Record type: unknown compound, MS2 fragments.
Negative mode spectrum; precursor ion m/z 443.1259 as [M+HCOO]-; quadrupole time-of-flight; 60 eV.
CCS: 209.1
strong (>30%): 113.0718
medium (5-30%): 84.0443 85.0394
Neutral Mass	398.1276
Precursor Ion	C19H25Cl2N4O4-
Fragments	113.0718 C5H9N2O-, 85.0394 C3H5N2O-, 84.0443 C4H6NO-
Formula	C18H24Cl2N4O2
Rdbe	8
Groups	lactam; tertiary amine; urea; benzene ring; piperidine; aryl chloride
Smiles	O=C1CCN(C(=O)NC2CCN(Cc3ccc(Cl)c(Cl)c3)CC2)CCN1
